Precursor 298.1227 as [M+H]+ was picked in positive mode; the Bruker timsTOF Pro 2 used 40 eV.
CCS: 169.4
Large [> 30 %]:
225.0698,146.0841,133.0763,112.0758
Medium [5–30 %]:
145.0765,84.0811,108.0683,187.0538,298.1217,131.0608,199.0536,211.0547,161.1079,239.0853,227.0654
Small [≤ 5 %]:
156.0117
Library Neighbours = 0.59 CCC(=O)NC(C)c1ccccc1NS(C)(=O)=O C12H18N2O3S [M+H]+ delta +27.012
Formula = C13H19N3O3S
Groups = lactam; sulfone; pyridine
Smiles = CN1CC(N(C)c2ccc(S(C)(=O)=O)cn2)CCC1=O
